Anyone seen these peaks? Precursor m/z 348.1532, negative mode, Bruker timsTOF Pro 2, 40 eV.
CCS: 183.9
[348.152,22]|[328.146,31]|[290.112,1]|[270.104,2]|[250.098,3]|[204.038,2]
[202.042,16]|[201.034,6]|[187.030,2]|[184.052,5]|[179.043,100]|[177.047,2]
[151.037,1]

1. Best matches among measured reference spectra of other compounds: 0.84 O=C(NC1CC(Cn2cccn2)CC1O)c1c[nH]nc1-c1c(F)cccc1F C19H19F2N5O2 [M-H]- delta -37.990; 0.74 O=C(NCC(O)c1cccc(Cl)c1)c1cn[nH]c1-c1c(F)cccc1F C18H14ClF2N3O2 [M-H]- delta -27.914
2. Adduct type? [M-H]-
3. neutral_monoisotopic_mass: 349.1602
4. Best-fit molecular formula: C18H21F2N3O2
5. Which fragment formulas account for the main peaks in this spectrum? 328.146 C18H19FN3O2-; 202.042 C10H5FN3O-; 184.052 C10H6N3O-; 179.043 C9H5F2N2-
6. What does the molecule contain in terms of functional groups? amide, benzene ring, pyrazole, aryl fluoride
7. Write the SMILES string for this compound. CC1(C)CC(NC(=O)c2c[nH]nc2-c2c(F)cccc2F)C(C)(C)O1
